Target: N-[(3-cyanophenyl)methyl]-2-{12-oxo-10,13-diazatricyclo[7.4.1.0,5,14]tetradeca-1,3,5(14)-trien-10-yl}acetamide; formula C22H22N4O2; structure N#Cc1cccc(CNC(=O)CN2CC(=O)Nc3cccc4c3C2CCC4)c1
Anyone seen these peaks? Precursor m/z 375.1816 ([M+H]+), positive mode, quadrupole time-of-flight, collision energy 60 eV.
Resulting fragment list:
mz | intensity
116.0498 | 1000
146.0968 | 225
130.0658 | 186
131.0726 | 170
158.0967 | 126
145.0767 | 101
89.0390 | 85
143.0734 | 64
158.0604 | 50
186.0917 | 30
118.0650 | 28
129.0703 | 26
CCS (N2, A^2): 194.7
